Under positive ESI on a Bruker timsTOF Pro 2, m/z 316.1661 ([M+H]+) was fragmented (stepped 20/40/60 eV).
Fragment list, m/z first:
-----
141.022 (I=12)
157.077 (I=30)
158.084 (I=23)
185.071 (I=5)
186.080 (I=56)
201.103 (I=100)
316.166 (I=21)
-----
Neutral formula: C17H21N3O3. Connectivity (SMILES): COc1cccc(C(NC(=O)C2CCCO2)c2nccn2C)c1. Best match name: N-[(3-methoxyphenyl)(1-methyl-1H-imidazol-2-yl)methyl]oxolane-2-carboxamide.
